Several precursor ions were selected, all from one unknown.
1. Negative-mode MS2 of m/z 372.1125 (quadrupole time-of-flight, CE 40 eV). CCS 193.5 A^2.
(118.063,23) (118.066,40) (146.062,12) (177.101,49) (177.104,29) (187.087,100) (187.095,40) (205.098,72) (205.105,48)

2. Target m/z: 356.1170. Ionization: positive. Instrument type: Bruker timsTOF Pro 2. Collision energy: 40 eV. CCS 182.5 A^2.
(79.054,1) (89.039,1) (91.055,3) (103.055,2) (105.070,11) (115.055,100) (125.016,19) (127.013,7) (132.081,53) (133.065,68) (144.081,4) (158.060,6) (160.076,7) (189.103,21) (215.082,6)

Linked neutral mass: 373.1198 from 372.1125 as [M-H]-, 373.1203 from 356.1170 as [M+H-H2O]+
{"formula": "C19H20ClN3O3", "fragments": "from the [M-H]- precursor, 205.098 C11H13N2O2-, 187.095 C7H13N3O3-, 187.087 C11H11N2O-, 118.066 C8H8N-, 118.063 C3H8N3O2-", "smiles": "O=C(CNC(=O)NCc1ccc(Cl)cc1)NC1c2ccccc2CC1O"}
